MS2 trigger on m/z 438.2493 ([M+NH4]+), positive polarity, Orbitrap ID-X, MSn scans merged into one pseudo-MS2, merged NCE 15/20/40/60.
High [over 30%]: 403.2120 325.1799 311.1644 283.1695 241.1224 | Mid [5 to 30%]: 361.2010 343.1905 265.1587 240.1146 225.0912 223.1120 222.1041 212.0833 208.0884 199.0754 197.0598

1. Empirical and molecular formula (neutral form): C23H32O7
2. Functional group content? ester, phenol, alcohol, methoxy, benzene ring
3. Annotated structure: C(=O)(OC)C1(C)CCC(O)C2(C)c3cc(O)c(C(C)C)cc3C(O)C(OC(C)=O)C12
